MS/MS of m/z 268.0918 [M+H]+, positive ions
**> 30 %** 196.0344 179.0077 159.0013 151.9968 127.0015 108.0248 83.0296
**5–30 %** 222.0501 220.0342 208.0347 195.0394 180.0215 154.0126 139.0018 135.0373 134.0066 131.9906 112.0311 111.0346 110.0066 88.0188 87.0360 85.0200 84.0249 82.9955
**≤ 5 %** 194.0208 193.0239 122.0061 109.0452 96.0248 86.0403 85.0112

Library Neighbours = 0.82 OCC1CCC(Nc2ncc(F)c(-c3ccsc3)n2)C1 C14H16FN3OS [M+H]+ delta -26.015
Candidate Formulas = C6H13F4N3O4 (+1.1 ppm), C12H14FN3OS (+1.4 ppm), C7H9F4N7 (-3.9 ppm), C11H19ClFNOS (-5.5 ppm); 23 CHNOPSFCl formulas within 10 ppm
Formula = C12H14FN3OS
Precursor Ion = C12H15FN3OS+
Fragments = 196.0344 C8H7FN3S+; 179.0077 C8H4FN2S+; 159.0013 C8H3N2S+
Rdbe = 7
Smiles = CCN(CCO)c1ncc(F)c(-c2ccsc2)n1
Instrument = Bruker timsTOF Pro 2
Collision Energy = 60 eV
Ccs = 156.5
